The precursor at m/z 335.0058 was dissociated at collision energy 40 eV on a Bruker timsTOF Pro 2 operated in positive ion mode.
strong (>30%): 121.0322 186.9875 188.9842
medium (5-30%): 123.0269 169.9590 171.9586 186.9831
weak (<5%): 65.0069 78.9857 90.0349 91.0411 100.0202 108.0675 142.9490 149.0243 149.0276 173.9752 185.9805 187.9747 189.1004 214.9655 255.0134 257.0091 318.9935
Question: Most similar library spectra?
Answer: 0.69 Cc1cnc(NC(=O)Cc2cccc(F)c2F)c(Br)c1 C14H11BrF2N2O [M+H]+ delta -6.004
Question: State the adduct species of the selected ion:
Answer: [M+H]+
Question: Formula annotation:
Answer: C11H15BrN2O3S
Question: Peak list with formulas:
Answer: 186.9875 C6H8BrN2+; 169.9590 C6H5BrN+; 149.0276 C5H9O3S+; 121.0322 C4H9O2S+
Question: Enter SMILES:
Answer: Cc1nc(NC(=O)CCCS(C)(=O)=O)ccc1Br
Question: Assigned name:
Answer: N-(5-bromo-6-methylpyridin-2-yl)-4-methanesulfonylbutanamide
